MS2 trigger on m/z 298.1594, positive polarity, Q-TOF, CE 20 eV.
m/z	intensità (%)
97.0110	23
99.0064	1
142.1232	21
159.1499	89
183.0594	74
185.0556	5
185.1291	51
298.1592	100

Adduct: [M+H]+
Formula: C14H23N3O2S
Fragments: 185.1291 C9H17N2O2+; 183.0594 C8H11N2OS+; 159.1499 C8H19N2O+; 142.1232 C8H16NO+; 97.0110 C5H5S+
Smiles: c1ccc(CNC(=O)NCCN2CC(C)OC(C)C2)s1
